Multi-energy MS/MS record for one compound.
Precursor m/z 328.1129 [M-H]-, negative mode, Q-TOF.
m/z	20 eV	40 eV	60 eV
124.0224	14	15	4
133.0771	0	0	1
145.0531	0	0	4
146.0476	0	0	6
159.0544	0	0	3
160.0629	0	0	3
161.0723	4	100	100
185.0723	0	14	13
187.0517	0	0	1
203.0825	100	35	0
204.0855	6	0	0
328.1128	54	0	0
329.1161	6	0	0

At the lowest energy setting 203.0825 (C11H11N2O2-) is the base peak; at the highest, 161.0723 (C9H9N2O-) is.
- Peak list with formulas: 203.0825 C11H11N2O2-, 185.0723 C11H9N2O-, 161.0723 C9H9N2O-, 124.0224 C6H6NS-
- What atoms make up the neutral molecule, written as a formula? C17H19N3O2S
- Inferred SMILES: CC(=O)Nc1c(C)ccc(NC(=O)c2cnc(C3CC3)s2)c1C
